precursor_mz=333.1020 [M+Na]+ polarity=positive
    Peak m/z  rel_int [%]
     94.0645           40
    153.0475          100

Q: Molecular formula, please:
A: C15H16F2N2O3
Q: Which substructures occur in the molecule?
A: carboxylic acid; aniline nitrogen; benzene ring; pyridine; aryl fluoride
Q: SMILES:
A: CCCNc1c(F)cc2c(=O)c(C(=O)O)cn(CC)c2c1F
Q: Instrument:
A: Orbitrap ID-X
Q: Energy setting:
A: 60% (normalized)
